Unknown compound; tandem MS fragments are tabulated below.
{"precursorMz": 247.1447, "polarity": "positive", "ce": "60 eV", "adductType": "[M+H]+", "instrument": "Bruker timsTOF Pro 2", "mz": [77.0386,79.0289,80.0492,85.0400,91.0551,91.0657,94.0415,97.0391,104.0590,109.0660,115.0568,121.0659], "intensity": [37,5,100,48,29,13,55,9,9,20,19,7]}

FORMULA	C14H18N2O2
GROUPS	urea, benzene ring, alkyne
NAME	1-[2-(4-methylphenoxy)propyl]-3-(prop-2-yn-1-yl)urea
SMILES	C(C)(CNC(=O)NCC#C)Oc1ccc(C)cc1
